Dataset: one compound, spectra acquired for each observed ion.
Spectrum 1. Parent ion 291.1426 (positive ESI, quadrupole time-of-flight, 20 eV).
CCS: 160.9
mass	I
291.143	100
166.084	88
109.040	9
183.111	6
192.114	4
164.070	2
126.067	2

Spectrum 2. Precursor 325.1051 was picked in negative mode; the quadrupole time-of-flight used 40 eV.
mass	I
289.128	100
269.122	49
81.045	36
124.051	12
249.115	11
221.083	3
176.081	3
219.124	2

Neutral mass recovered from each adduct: 290.1353 from 291.1426 as [M+H]+, 290.1357 from 325.1051 as [M+Cl]-.
Q: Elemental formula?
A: C12H17F3N4O
Q: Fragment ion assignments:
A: from the [M+H]+ precursor, 192.114 C10H14N3O+; 183.111 C7H14F3N2+; 166.084 C7H11F3N+; 109.040 C5H5N2O+
Q: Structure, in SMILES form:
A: Cc1ncc(C(=O)NC2CCN(CC(F)(F)F)CC2)[nH]1
Q: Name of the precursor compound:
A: 2-methyl-N-[1-(2,2,2-trifluoroethyl)piperidin-4-yl]-1H-imidazole-4-carboxamide
